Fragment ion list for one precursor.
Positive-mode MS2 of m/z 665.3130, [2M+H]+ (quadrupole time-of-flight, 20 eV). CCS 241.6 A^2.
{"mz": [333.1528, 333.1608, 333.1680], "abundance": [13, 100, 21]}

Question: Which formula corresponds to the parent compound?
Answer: C21H20N2O2
Question: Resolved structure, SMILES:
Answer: CC1(C)COc2c(C(=O)NC3(c4cccc(C#N)c4)CC3)cccc21
